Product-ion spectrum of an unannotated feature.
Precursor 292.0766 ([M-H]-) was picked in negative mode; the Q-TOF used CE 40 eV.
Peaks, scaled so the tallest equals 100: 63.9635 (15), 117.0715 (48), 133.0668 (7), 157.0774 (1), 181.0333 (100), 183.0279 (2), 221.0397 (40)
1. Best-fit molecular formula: C13H15N3O3S
2. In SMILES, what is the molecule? CCc1nc(NS(=O)(=O)c2ccc3c(c2)CCC3)no1
3. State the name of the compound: N-(5-ethyl-1,2,4-oxadiazol-3-yl)-2,3-dihydro-1H-indene-5-sulfonamide
